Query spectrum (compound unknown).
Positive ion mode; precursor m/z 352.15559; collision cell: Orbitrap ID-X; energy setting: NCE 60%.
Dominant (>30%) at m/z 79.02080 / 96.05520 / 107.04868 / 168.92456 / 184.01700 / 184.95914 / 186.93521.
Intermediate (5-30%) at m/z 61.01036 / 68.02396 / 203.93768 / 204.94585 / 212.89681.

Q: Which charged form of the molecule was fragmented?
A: [M+H]+
Q: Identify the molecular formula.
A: C14H21N7O2S
Q: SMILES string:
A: CCNc1nc(NCC)nc(Nc2nc(C)c(C(=O)OCC)s2)n1
